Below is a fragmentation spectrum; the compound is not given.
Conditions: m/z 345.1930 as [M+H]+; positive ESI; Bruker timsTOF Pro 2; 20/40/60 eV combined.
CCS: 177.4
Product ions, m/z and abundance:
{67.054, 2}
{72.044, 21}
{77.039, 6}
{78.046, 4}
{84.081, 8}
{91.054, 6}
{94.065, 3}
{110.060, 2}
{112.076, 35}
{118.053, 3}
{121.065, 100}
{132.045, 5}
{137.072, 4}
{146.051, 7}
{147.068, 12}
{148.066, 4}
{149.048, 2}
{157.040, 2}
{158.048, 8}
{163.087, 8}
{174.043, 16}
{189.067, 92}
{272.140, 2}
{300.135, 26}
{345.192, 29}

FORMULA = C18H24N4O3
SMILES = COc1ccc(Cc2noc(C3CCN(C(=O)N(C)C)CC3)n2)cc1
